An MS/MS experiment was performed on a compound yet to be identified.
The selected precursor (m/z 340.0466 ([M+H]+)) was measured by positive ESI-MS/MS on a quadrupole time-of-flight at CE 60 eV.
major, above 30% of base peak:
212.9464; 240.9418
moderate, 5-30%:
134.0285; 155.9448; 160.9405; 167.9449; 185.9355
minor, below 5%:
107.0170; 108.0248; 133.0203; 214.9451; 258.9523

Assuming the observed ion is [M+H]+, M is 340.0466 - 1.0073 = 339.0393 Da.
Allowing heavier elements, C14H15BrFN3O fits at +3.2 ppm (RDBE 8).
Going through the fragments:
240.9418 C8H3BrFN2O+, loss of C6H13N
212.9464 C7H3BrFN2+, loss of C7H13NO
134.0285 C7H3FN2+, loss of C7H13BrNO
Solution: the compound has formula C14H15BrFN3O and SMILES CC1CCN(C(=O)c2nc3ccc(Br)cn3c2F)C1C.
